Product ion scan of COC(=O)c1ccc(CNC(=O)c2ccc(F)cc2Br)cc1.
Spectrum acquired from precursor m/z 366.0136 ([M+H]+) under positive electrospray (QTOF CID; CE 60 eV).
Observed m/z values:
MAJOR, 30-100%: m/z 121.0652
MODERATE, 5-30%: m/z 149.0600, 91.0550, 77.0393, 118.0419, 90.0468, 200.9359, 78.0469
